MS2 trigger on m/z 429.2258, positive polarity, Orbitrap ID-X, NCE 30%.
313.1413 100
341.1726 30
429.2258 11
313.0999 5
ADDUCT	[M+Na]+
FORMULA	C23H34O6
RDBE	7
CLASS	Lipids and lipid-like molecules > Prenol lipids > Terpene lactones
GROUPS	ester; lactone
SMILES	C=C1C(=O)OC2CC(C)=C(C(C)CCCOC(C)=O)C(OC(=O)CC(C)CC)C12
